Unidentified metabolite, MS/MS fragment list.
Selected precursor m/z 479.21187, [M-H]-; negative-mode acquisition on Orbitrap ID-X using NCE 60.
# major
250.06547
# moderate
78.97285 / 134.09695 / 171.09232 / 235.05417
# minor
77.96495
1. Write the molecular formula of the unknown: C26H32N4O3S
2. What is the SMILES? Cc1cc(C)c(NC(=O)C2CCN(S(=O)(=O)c3c(C)nn(-c4ccccc4)c3C)CC2)c(C)c1
3. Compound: 1-[(3,5-DIMETHYL-1-PHENYL-1H-PYRAZOL-4-YL)SULFONYL]-N-(2,4,6-TRIMETHYLPHENYL)PIPERIDINE-4-CARBOXAMIDE
